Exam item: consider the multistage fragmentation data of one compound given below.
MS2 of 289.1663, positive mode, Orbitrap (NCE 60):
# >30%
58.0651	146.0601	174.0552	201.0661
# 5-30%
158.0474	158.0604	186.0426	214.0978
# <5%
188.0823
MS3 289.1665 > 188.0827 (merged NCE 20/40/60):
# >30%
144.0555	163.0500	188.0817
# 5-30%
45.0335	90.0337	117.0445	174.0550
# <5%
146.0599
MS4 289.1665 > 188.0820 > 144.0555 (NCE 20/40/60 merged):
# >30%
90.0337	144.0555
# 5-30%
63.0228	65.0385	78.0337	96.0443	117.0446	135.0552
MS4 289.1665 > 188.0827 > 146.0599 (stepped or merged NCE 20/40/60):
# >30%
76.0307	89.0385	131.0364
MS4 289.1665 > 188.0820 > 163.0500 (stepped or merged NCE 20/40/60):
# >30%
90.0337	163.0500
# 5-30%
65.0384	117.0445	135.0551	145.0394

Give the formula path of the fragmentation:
C15H21N4O2+ -(C5H11NO)-> C10H10N3O+ -(C2H4O)-> C8H6N3+
C15H21N4O2+ -(C5H11NO)-> C10H10N3O+ -(CH2N2)-> C9H8NO+
ADDUCT	[M+H]+
FORMULA	C15H20N4O2
SMILES	CNCCN(C)C(=O)c1cn[nH]c1-c1ccc(OC)cc1
